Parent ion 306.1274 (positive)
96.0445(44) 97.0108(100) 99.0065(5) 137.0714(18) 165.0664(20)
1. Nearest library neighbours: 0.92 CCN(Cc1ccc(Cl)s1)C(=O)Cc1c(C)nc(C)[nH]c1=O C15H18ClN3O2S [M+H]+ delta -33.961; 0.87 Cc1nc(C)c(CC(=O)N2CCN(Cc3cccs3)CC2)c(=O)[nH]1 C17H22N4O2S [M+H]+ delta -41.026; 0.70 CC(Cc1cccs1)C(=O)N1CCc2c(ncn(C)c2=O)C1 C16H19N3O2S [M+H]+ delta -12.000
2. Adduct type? [M+H]+
3. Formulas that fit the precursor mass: C15H19N3O2S (+1.1 ppm), C12H17F6NO (-4.3 ppm), C12H17F2N3O4 (+4.6 ppm), C15H16FN3O3 (+8.4 ppm); 40 CHNOPSFCl formulas within 10 ppm
4. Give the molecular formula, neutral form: C15H19N3O2S
5. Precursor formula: C15H20N3O2S+
6. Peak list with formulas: 165.0664 C8H9N2O2+; 137.0714 C7H9N2O+; 97.0108 C5H5S+; 96.0445 C5H6NO+
7. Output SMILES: CCN(Cc1cccs1)C(=O)Cc1c(C)nc(C)[nH]c1=O
8. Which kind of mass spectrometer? Bruker timsTOF Pro 2
9. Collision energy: 40 eV
10. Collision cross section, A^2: 168.1
